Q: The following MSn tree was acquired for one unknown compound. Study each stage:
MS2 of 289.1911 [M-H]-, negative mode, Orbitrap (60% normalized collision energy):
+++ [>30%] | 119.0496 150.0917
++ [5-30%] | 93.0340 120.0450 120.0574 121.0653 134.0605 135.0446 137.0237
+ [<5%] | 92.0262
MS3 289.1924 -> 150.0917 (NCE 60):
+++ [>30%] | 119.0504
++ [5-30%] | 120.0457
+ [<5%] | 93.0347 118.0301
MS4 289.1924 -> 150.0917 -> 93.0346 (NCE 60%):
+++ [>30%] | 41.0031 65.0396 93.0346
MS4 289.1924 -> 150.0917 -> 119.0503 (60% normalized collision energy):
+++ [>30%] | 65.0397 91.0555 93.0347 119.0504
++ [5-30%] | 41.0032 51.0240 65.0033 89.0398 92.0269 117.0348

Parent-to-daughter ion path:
C17H25N2O2- -(C8H13NO)-> C9H12NO- -(C3H7N)-> C6H5O-
C17H25N2O2- -(C8H13NO)-> C9H12NO- -(CH5N)-> C8H7O-
Which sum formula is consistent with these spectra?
C17H26N2O2
Proposed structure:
CC(c1cccc(O)c1)N(C)C(=O)NC1CCCCCC1
